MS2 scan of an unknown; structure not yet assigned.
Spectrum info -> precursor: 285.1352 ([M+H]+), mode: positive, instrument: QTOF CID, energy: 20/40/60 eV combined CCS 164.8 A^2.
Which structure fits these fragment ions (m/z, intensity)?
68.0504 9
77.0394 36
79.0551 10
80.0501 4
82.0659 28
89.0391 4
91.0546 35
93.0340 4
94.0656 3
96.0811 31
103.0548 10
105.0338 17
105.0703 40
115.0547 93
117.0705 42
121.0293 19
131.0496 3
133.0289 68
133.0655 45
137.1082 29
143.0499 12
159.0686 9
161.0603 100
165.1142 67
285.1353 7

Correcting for [M+H]+, the parent compound comes out at 285.1352 - 1.0073 = 284.1279 Da.
Q: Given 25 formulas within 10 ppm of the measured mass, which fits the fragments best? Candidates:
C12H17FN4O3 -1.9 ppm, 97%
C15H16N4O2 +2.1 ppm, 99%
C13H21N2O3P -3.7 ppm, 88%
C12H20N4O2S -9.8 ppm, 97%
Rather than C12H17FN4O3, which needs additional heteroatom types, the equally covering C15H16N4O2 is selected (+2.1 ppm, RDBE 10).
Interpreting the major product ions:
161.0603 C10H9O2+, loss of C5H8N4
133.0655 C9H9O+, loss of C6H8N4O
133.0289 C8H5O2+, loss of C7H12N4
117.0705 C9H9+, loss of C6H8N4O2
115.0547 C9H7+, loss of C6H10N4O2
105.0703 C8H9+, loss of C7H8N4O2
77.0394 C6H5+, loss of C9H12N4O2; phenyl
Parts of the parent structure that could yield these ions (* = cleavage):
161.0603 *C(=O)c1ccccc1OC1CC1
133.0655 *c1ccccc1OC1CC1
77.0394 *c1ccccc1*
On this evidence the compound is 1-[1-(2-cyclopropoxybenzoyl)azetidin-3-yl]-1H-1,2,3-triazole (C15H16N4O2), SMILES N1(C(=O)c2ccccc2OC2CC2)CC(n2ccnn2)C1.
Isomers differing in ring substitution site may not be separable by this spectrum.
